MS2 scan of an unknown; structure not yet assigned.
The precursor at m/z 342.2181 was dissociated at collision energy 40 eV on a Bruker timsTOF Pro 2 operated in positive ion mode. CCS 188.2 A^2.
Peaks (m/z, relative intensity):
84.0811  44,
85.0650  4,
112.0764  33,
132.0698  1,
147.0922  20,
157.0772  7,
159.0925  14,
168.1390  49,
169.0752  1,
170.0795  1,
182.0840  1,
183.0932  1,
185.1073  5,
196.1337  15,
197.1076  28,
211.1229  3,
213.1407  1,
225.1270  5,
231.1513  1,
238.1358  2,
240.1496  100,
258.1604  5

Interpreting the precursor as [M+H]+ gives M = 342.2181 - 1.0073, i.e. 341.2108 Da.
10 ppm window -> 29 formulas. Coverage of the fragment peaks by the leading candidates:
C11H29FN7O2P +1.1 ppm, 85%
C20H27N3O2 +1.5 ppm, 100%
C10H25F2N9O2 +2.6 ppm, 86%
C13H24FN9O +6.0 ppm, 90%
C16H23N9 +9.3 ppm, 84%
Assigned: C20H27N3O2; ppm error +1.5; rings + double bonds 9.
Explaining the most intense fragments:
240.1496 C15H18N3+, loss of C5H10O2
197.1076 C13H13N2+, loss of C7H15NO2
196.1337 C11H18NO2+, loss of C9H10N2
168.1390 C10H18NO+, loss of C10H10N2O
159.0925 C10H11N2+, loss of C10H17NO2
157.0772 C10H9N2+, loss of C10H19NO2
147.0922 C9H11N2+, loss of C11H17NO2
112.0764 C6H10NO+, loss of C14H18N2O
84.0811 C5H10N+, loss of C15H18N2O2; tetrahydropyridinium (piperidine type)
Portions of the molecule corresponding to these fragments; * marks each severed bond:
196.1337 *C(=O)C1CCCN(C(=O)C(C)(C)C)C1
168.1390 *C1CCCN(C(=O)C(C)(C)C)C1
147.0922 *Nc1ccc2ccn(C)c2c1
84.0811 *C1CCCN(*)C1
Match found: C20H27N3O2 / Cn1ccc2ccc(NC(=O)C3CCCN(C(=O)C(C)(C)C)C3)cc21
